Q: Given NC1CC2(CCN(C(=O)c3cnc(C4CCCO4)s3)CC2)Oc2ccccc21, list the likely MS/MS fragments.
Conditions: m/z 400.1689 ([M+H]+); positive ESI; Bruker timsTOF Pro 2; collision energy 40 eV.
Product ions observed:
185.097	100
182.028	71
261.106	46
154.033	36
107.050	20
279.117	14
164.017	9
157.066	8
110.061	7
136.022	6
167.086	5
211.054	5
157.102	5
138.001	5
193.044	4
152.017	4
122.061	3
